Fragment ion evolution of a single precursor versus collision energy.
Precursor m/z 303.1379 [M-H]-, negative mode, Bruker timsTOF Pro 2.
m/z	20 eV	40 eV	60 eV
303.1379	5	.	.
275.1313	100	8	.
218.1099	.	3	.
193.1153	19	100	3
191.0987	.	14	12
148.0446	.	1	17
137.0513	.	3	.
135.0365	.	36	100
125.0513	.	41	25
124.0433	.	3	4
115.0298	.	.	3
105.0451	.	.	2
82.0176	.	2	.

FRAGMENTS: 193.1153 C11H14FN2-; 191.0987 C11H12FN2-; 148.0446 C8H5FN2-; 135.0365 C7H4FN2-; 125.0513 C6H6FN2-
FORMULA: C14H17FN6O
NAME: N-[5-fluoro-2-(piperidin-1-yl)phenyl]-2-(1H-1,2,3,4-tetrazol-1-yl)acetamide
SMILES: O=C(Cn1cnnn1)Nc1cc(F)ccc1N1CCCCC1
